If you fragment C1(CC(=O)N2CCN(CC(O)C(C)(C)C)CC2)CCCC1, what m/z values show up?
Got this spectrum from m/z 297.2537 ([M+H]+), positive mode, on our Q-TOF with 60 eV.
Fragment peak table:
LARGE (> 30 %):
83.0859, 84.0811, 99.0923, 113.1078
MEDIUM (5–30 %):
70.0653, 83.0607, 84.0686, 98.0840, 112.0763, 180.1396
SMALL (≤ 5 %):
71.0613, 82.0656, 85.0769, 87.0923, 97.0762, 110.0840, 111.0906, 154.1228, 169.1701, 187.1812
CCS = 185.4
